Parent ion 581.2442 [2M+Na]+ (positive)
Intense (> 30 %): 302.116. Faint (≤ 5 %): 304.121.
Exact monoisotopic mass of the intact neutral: 279.1271. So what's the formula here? C15H18FNO3. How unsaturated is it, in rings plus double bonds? 7. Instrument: Bruker timsTOF Pro 2. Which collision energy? 20 eV. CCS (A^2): 221.8.
